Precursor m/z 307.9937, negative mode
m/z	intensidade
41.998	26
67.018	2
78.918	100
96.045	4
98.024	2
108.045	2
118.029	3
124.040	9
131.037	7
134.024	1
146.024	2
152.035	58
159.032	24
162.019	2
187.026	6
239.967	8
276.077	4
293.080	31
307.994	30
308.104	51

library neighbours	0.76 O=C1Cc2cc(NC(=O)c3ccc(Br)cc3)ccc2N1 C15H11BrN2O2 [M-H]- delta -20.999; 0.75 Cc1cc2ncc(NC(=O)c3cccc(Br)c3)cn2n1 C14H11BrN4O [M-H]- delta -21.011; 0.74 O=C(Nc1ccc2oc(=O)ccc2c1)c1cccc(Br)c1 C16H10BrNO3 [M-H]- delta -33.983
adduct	[M-H]-
neutral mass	309.0001
formula	C13H12BrNO3
fragments	152.035 C7H6NO3-; 78.918 Br-; 41.998 CNO-
diagnostic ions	78.918 = bromide; 41.998 = cyanate
groups	amide, alcohol, benzene ring, furan, aryl bromide
smiles	C(NC(=O)c1ccccc1Br)C(O)c1ccoc1
instrument	Orbitrap ID-X
collision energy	stepped or merged NCE 20/30/60
